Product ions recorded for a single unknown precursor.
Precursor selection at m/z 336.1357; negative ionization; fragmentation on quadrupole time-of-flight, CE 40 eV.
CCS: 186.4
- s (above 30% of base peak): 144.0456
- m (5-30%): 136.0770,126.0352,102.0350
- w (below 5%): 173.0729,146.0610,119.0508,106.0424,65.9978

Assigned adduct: [M-H]-. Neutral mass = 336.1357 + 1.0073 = 337.1430 Da.
10 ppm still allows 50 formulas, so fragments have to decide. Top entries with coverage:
C19H19N3O3 +1.0 ppm, 100%
C12H19N9OS -1.0 ppm, 100%
C16H20FN3O4 -2.4 ppm, 100%
Peak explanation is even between C19H19N3O3 and C12H19N9OS. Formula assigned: C19H19N3O3 (+1.0 ppm, RDBE 12).
How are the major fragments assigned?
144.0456 C9H6NO-, loss of C10H12N2O2
136.0770 C8H10NO-, loss of C11H8N2O2
126.0352 C9H4N-, loss of C10H14N2O3
106.0424 C5H4N3-, loss of C14H14O3
Rough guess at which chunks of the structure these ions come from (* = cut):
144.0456 *c1cc(-c2ccccc2)on1
136.0770 *NCCc1ccc(O)cc1
Candidate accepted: c1(-c2cc(CNC(=O)NCCc3ccc(O)cc3)no2)ccccc1, C19H19N3O3.
